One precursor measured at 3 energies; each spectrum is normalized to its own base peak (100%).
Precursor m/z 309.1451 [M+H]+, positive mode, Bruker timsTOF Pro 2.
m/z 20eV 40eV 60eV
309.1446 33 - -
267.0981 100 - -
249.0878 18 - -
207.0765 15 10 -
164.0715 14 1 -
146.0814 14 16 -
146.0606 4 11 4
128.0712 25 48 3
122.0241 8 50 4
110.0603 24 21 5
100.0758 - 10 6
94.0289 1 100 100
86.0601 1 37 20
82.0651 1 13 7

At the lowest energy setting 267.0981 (C12H15N2O5+) is the base peak; at the highest, 94.0289 (C5H4NO+) is.
State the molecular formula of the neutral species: C15H20N2O5
Annotation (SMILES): CC(C)Oc1cccnc1C(=O)N1CCOC(CC(=O)O)C1
